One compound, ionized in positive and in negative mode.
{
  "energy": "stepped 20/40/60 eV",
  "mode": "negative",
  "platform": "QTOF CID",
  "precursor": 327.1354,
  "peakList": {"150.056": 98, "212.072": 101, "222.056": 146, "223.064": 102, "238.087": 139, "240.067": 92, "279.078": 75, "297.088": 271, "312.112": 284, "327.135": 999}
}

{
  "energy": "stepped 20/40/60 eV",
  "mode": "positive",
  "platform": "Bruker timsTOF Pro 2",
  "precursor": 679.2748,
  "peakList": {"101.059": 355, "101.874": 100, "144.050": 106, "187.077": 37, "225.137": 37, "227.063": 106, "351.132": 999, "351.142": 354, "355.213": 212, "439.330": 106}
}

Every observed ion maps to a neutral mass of 328.1427 from 327.1354 as [M-H]-; 328.1428 from 679.2748 as [2M+Na]+.
FORMULA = C18H20N2O4
FRAGMENTS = from the [2M+Na]+ precursor, 351.132 C18H20N2NaO4+
SMILES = CNC(=O)c1cc(OC)ccc1NC(=O)c1ccccc1COC
